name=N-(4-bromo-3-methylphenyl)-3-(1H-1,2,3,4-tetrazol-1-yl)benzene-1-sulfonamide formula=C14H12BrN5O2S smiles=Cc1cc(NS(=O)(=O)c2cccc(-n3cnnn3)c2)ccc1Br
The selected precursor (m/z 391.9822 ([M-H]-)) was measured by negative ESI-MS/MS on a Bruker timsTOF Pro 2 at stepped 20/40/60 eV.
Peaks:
large (over 30%) at m/z 116.038.
medium (5 to 30%) at m/z 78.919 [Br-]	115.030	179.999	220.089	285.059	363.976	391.983 [C14H11BrN5O2S-].
